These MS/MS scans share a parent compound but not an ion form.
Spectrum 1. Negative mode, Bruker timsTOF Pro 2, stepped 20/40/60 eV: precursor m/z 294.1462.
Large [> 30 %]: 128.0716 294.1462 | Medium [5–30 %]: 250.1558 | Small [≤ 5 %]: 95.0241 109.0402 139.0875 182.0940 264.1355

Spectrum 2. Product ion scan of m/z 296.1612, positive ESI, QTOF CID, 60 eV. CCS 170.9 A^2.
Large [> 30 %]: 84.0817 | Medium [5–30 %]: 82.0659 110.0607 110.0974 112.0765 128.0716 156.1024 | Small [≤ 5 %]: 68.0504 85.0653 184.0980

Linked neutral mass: 295.1535 from 294.1462 as [M-H]-, 295.1539 from 296.1612 as [M+H]+
1. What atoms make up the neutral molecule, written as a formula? C14H21N3O4
2. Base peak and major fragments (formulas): from the [M-H]- precursor, 250.1558 C13H20N3O2-, 128.0716 C6H10NO2-, 95.0241 C4H3N2O-
3. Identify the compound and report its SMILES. O=C(CCc1nc(C(C)C)no1)N1CCC(C)(C(=O)O)C1
